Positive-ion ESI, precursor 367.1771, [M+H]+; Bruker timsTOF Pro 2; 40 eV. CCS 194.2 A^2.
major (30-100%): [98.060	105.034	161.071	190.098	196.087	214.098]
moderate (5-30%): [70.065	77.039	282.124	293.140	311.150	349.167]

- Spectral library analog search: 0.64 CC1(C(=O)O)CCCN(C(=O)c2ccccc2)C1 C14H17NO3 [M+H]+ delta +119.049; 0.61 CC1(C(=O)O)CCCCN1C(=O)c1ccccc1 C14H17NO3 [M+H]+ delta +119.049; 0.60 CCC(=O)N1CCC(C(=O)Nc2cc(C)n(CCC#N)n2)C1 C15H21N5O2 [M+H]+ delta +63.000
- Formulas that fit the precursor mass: C14H28Cl2N6O (-0.9 ppm), C20H22N4O3 (+1.7 ppm), C12H26F4N4O2S (-3.9 ppm), C15H28F2N4S2 (-6.9 ppm), C13H27N4O6P (+8.2 ppm); 65 CHNOPSFCl formulas within 10 ppm
- Based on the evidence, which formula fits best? C20H22N4O3
- What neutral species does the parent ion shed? H2O (water) to 349.167
- Which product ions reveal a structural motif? 105.034 = benzoyl, 77.039 = phenyl, 70.065 = pyrrolinium (proline/pyrrolidine immonium)
- Canonical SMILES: CCC(=O)N1CCC(C(=O)Nc2ccc(NC(=O)c3ccccc3)nc2)C1
- Which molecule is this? N-(6-benzamidopyridin-3-yl)-1-propanoylpyrrolidine-3-carboxamide
